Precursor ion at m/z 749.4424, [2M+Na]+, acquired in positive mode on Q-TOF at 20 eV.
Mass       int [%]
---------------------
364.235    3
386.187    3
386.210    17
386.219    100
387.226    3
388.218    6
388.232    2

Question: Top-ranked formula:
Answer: C18H29N5O3
